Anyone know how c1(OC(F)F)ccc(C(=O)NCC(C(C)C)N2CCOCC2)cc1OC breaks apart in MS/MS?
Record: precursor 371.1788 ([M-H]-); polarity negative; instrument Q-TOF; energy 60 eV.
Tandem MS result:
75.024 / 11 "C6H3-", 75.026 / 13, 89.002 / 6, 89.005 / 8, 90.009 / 19, 95.029 / 6, 105.033 / 31 "C7H5O-", 105.037 / 18, 111.024 / 7, 118.033 / 7, 138.011 / 16, 158.018 / 100 "C7H4F2O2-", 158.025 / 19, 164.033 / 18 "C9H4F2N-"
CCS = 192.1
